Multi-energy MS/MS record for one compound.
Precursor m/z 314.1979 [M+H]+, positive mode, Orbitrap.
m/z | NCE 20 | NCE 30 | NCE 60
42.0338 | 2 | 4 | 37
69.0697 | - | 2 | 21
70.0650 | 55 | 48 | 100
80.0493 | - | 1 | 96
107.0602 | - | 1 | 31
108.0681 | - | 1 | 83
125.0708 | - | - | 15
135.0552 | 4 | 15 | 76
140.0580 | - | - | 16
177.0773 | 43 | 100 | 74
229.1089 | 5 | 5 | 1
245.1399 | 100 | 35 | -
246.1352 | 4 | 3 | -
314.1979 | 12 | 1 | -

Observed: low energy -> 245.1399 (C13H17N4O+) base peak; high energy -> 70.0650 (C4H8N+) base peak.
Question: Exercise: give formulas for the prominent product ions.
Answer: 245.1399 C13H17N4O+; 177.0773 C8H9N4O+; 125.0708 C6H9N2O+; 108.0681 C6H8N2+; 107.0602 C6H7N2+; 80.0493 C5H6N+; 70.0650 C4H8N+; 69.0697 C5H9+
Question: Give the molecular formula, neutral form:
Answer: C17H23N5O
Question: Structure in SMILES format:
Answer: C1CCC1(N)c1noc(-c2ccnc(N(C)C3CCCC3)c2)n1
